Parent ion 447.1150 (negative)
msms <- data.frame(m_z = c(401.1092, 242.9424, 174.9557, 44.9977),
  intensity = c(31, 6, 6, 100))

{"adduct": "[M+HCOO]-", "formula": "C21H23ClN2O2S", "neutral_losses": "CH2O2 (formic acid from the adduct) to 401.1092", "groups": "amide, thioether, benzene ring, piperidine, aryl chloride", "name": "1-(2-CHLOROBENZOYL)-N-{[4-(METHYLSULFANYL)PHENYL]METHYL}PIPERIDINE-3-CARBOXAMIDE", "smiles": "CSc1ccc(CNC(=O)C2CCCN(C(=O)c3ccccc3Cl)C2)cc1", "instrument": "Orbitrap ID-X", "collision_energy": "20% (normalized)"}
